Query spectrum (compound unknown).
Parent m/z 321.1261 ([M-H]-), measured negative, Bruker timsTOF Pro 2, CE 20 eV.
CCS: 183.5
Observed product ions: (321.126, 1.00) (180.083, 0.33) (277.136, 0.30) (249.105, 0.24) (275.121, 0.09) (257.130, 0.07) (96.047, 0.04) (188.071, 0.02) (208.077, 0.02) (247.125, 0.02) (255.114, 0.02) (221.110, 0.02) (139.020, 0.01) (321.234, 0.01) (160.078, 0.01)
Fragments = 277.136 C15H18FN2O2-, 275.121 C15H16FN2O2-, 249.105 C13H14FN2O2-, 180.083 C10H11FNO-
Formula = C16H19FN2O4
Rdbe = 8
Groups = carboxylic acid; amide; aniline nitrogen; benzene ring; morpholine; pyrrolidine; aryl fluoride
Smiles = O=C(O)C1CCCN1C(=O)c1ccc(N2CCOCC2)c(F)c1
